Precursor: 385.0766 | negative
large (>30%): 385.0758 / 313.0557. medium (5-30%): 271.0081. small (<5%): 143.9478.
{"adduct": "[M-H]-", "formula": "C16H23BrN2O4", "fragments": "313.0557 C13H18BrN2O2-, 271.0081 C10H12BrN2O2-", "smiles": "c1c(Br)cn(C(C)C)c1C(=O)N(CCC(=O)O)CC1CCCO1", "instrument": "Bruker timsTOF Pro 2", "collision_energy": "20 eV", "ccs": "192.6"}
